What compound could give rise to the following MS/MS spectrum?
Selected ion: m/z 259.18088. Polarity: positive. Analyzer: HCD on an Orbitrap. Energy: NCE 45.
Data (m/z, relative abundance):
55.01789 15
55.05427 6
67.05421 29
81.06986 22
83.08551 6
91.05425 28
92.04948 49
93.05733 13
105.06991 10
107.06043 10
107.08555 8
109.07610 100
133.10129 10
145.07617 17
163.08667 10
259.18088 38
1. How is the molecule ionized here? [M+H]+
2. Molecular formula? C16H22N2O
3. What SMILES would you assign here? O=C(NCc1cccnc1)C1CC1C1CCCCC1
